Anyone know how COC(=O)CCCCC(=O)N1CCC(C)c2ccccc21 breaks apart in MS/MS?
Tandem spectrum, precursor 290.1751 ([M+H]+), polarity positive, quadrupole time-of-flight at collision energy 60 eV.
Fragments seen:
(77.040 12),
(106.066 100),
(117.058 17),
(118.066 18),
(120.082 49),
(128.051 97),
(130.066 18),
(131.074 17),
(132.045 12),
(132.082 27),
(146.061 31),
(146.097 10)
CCS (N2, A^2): 167.5
